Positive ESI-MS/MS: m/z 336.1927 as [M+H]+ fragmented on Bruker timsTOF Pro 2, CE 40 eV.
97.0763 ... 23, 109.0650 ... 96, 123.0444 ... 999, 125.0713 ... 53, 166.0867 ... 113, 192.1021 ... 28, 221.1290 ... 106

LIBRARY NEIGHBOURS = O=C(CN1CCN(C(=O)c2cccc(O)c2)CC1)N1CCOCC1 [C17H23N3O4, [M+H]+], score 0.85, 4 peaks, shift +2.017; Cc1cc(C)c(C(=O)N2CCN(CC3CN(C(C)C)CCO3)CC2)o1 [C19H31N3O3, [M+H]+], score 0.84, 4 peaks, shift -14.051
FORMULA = C17H25N3O4
FRAGMENTS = 221.1290 C12H17N2O2+; 166.0867 C9H12NO2+; 125.0713 C6H9N2O+; 123.0444 C7H7O2+
SMILES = Cc1cc(C)c(C(=O)N2CCN(CC(=O)N3CCOCC3)CC2)o1
